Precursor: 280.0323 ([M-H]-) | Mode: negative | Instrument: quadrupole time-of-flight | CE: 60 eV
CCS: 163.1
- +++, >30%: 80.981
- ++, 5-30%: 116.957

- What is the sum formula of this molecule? C12H12ClN3OS
- Suggested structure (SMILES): O=C(NC1CCc2nccn2C1)c1ccc(Cl)s1
- What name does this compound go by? 5-chloro-N-{5H,6H,7H,8H-imidazo[1,2-a]pyridin-6-yl}thiophene-2-carboxamide
